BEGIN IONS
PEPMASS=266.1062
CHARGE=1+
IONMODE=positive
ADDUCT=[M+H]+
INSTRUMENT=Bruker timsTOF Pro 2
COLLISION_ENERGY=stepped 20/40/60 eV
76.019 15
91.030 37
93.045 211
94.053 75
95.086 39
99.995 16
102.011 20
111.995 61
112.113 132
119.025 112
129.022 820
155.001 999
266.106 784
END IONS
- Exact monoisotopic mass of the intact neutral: 265.0982
- What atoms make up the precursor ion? C13H17ClN3O+
- Major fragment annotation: 155.001 C6H4ClN2O+; 129.022 C5H6ClN2+; 112.113 C7H14N+; 111.995 C5H3ClN+; 95.086 C7H11+; 94.053 C5H6N2+; 93.045 C5H5N2+; 91.030 C5H3N2+
- Peak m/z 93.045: C5H5N2+
- What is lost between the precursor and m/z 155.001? C7H13N
- What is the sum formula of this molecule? C13H16ClN3O
- Sum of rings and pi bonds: 7
- Anyone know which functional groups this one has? urea, pyridine, aryl chloride
- Output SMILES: O=C(Nc1cncc(Cl)c1)NC12CCC(CC1)C2
